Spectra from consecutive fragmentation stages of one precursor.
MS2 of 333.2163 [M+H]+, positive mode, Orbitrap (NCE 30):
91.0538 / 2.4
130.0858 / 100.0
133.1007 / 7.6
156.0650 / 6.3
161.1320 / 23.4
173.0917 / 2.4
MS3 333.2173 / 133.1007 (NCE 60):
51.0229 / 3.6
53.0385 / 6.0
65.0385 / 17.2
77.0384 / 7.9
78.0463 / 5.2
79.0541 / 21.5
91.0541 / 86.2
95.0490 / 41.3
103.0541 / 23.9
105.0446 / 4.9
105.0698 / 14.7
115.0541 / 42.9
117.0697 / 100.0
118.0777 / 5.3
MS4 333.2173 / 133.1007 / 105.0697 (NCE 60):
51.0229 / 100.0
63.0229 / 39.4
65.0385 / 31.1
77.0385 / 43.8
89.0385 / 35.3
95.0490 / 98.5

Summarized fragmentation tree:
C19H29N2O3+, minus C9H16N2O3 gives C10H13+, minus C2H4 gives C8H9+
1. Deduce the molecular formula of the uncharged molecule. C19H28N2O3
2. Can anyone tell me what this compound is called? N-{1-[4-(propan-2-yl)phenyl]propyl}-3,9-dioxa-7-azabicyclo[3.3.1]nonane-7-carboxamide
3. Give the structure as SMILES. CCC(NC(=O)N1CC2COCC(C1)O2)c1ccc(C(C)C)cc1
